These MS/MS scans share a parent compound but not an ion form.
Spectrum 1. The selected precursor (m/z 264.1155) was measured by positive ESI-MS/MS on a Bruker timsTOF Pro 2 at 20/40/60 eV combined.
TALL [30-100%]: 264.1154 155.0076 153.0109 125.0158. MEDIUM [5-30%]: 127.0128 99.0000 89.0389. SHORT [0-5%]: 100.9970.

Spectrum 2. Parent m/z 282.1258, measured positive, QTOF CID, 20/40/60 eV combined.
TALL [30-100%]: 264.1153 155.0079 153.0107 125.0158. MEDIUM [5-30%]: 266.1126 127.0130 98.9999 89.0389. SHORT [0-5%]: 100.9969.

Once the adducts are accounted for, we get 281.1188 from 264.1155 as [M+H-H2O]+; 281.1185 from 282.1258 as [M+H]+.
What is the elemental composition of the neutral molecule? C15H20ClNO2. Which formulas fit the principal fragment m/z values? from the [M+H]+ precursor, 264.1153 C15H19ClNO+, 153.0107 C8H6ClO+, 125.0158 C7H6Cl+, 89.0389 C7H5+. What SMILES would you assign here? Cc1cc(Cl)cc(C(=O)N2CCCC2C(C)(C)O)c1.
